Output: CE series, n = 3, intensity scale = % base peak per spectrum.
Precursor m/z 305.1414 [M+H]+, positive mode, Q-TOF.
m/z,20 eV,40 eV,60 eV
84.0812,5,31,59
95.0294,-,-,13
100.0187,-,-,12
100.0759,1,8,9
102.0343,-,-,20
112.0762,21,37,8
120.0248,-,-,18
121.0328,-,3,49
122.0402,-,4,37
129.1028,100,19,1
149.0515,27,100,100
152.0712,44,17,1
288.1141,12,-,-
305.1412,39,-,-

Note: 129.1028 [C6H13N2O+] is the top peak at low CE, replaced by 149.0515 [C8H6FN2+] once the energy is high.
1. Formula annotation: C15H17FN4O2
2. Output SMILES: N#Cc1cc(NCC(=O)N2CCCC(C(N)=O)C2)ccc1F
3. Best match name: 1-{2-[(3-cyano-4-fluorophenyl)amino]acetyl}piperidine-3-carboxamide
